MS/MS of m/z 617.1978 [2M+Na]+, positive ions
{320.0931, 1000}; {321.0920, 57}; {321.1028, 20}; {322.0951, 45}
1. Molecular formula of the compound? C14H19NO4S
2. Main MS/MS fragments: 320.0931 C14H19NNaO4S+
3. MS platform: Bruker timsTOF Pro 2
4. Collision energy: 20/40/60 eV combined
5. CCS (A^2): 239.4
